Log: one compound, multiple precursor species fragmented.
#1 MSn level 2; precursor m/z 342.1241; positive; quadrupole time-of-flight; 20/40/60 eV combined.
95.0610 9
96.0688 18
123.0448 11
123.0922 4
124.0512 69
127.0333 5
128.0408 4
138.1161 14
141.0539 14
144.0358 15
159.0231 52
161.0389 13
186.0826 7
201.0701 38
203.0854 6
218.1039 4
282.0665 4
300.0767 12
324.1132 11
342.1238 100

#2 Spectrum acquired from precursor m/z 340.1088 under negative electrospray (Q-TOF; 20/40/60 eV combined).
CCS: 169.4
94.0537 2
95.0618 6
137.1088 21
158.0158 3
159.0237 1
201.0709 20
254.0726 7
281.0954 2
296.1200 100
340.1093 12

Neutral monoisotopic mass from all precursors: 341.1168 from 342.1241 as [M+H]+; 341.1161 from 340.1088 as [M-H]-.
{"formula": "C13H19N5O4S", "fragments": "from the [M-H]- precursor, 296.1200 C12H18N5O2S-, 254.0726 C9H12N5O2S-, 201.0709 C8H13N2O2S-, 137.1088 C8H13N2-, 95.0618 C5H7N2-", "smiles": "Cc1nn(C(C)C)c(C)c1S(=O)(=O)Nc1cnn(C)c1C(=O)O"}
